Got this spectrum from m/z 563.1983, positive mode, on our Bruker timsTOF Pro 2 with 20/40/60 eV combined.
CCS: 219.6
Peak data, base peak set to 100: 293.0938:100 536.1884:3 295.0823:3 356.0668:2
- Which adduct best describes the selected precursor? [2M+Na]+
- What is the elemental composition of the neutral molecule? C12H18N2O3S
- Structure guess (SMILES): CCNS(=O)(=O)c1ccc(CC(=O)N(C)C)cc1
